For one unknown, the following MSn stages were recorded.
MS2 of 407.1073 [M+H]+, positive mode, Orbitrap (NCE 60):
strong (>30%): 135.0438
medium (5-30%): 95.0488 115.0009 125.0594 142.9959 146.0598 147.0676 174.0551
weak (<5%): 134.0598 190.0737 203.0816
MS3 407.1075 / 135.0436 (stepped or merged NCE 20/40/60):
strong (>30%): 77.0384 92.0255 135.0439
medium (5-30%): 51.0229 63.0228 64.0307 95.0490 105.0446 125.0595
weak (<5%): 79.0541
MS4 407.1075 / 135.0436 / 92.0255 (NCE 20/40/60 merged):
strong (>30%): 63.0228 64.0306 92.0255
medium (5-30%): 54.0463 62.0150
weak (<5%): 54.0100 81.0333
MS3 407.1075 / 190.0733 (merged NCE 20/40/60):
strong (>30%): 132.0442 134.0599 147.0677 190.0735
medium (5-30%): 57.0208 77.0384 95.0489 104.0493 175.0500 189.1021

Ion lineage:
C19H20FN2O5S+, minus C9H10FO3S gives C10H10N2O2+
FORMULA: C19H19FN2O5S
SMILES: COCCNc1oc(-c2ccc(OC)cc2)nc1S(=O)(=O)c1ccc(F)cc1
